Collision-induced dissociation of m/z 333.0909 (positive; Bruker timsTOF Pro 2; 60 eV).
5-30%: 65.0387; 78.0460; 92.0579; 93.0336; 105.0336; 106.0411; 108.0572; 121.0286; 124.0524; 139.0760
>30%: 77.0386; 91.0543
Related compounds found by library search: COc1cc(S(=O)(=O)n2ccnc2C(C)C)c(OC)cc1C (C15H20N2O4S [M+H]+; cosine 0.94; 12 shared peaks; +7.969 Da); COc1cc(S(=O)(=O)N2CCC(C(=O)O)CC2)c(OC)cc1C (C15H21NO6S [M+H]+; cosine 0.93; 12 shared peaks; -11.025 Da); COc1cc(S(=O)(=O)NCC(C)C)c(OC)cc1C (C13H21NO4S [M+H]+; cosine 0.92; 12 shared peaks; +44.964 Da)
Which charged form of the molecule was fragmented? [M+H]+
Formula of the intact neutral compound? C16H16N2O4S
What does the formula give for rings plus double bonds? 10
Tentative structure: S(=O)(=O)(c1cc(OC)c(C)cc1OC)n1cnc2ccccc21
